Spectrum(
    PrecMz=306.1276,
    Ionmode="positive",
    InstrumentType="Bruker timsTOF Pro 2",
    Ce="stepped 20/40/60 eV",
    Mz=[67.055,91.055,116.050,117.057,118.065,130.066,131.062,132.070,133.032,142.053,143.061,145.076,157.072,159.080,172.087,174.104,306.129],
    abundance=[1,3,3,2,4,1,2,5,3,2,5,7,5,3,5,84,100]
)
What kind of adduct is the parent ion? [M+H]+. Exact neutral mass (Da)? 305.1198. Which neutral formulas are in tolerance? C15H19N3O2S (+1.7 ppm), C8H22ClFN5O2P (+6.4 ppm), C7H15F4N7O2 (-6.6 ppm), C7H18ClF2N7O2 (+8.1 ppm), C13H18F3N3S (+9.7 ppm); 39 CHNOPSFCl formulas within 10 ppm. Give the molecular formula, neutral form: C15H19N3O2S. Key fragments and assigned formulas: 174.104 C10H12N3+; 172.087 C10H10N3+; 145.076 C9H9N2+; 143.061 C9H7N2+. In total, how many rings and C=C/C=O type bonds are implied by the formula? 8. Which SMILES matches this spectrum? Cc1cccc2c(N(C)C3CCS(=O)(=O)CC3)ncnc12.
